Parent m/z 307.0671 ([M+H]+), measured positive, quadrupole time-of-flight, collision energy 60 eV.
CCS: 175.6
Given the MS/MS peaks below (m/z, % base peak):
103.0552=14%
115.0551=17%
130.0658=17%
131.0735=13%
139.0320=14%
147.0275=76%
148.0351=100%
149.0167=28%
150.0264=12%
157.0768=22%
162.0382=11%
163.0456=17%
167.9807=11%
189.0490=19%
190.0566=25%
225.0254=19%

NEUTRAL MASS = 306.0594
FRAGMENTS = 225.0254 C10H10ClN2S+; 190.0566 C10H10N2S+; 189.0490 C10H9N2S+; 149.0167 C7H5N2S+; 139.0320 C6H7N2S+
FORMULA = C15H15ClN2OS
RDBE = 9
SMILES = Cc1sc(NC(=O)C2CCC2)nc1-c1ccc(Cl)cc1
